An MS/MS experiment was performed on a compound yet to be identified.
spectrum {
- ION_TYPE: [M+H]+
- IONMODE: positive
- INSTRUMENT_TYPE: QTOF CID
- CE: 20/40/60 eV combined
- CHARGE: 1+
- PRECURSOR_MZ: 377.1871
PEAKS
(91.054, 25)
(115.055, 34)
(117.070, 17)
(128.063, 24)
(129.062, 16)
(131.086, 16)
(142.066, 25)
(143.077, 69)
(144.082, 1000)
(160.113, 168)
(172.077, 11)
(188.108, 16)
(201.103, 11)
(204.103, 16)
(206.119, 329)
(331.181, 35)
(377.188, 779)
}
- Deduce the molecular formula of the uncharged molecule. C23H24N2O3
- Top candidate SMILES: Cc1cccc2c(CC(=O)N3CCC(C(=O)O)(c4ccccc4)CC3)c[nH]c12
